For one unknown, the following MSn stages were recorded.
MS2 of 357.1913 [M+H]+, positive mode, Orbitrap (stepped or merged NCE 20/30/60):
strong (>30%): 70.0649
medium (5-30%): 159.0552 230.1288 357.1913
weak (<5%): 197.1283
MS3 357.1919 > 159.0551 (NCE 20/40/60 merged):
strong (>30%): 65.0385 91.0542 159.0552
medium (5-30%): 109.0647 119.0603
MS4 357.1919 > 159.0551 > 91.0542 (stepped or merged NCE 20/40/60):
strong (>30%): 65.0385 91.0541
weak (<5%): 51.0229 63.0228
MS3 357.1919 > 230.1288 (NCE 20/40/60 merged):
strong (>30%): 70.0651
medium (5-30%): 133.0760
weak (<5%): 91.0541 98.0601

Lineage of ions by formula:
C19H25N4O3+ -(C10H18N2O2)-> C9H7N2O+ -(C2N2O)-> C7H7+
C19H25N4O3+ -(C6H9NO2)-> C13H16N3O+
FORMULA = C19H24N4O3
SMILES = Cc1cccc(-c2noc(C3CCCN3C(=O)NCC3CCCO3)n2)c1
NAME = 2-[3-(3-METHYLPHENYL)-1,2,4-OXADIAZOL-5-YL]-N-[(OXOLAN-2-YL)METHYL]PYRROLIDINE-1-CARBOXAMIDE
